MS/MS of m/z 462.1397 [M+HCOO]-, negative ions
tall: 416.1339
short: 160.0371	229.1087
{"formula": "C20H18F3N5O2", "fragments": "416.1339 C20H17F3N5O2-, 229.1087 C12H13N4O-", "neutral_losses": "CH2O2 (formic acid from the adduct) to 416.1339", "groups": "urea; benzene ring; piperazine; furan; trifluoromethyl", "smiles": "O=C(Nc1ccc(C(F)(F)F)cc1)N1CCN(c2ccc(-c3ccco3)nn2)CC1", "instrument": "Orbitrap ID-X", "collision_energy": "NCE 15%"}
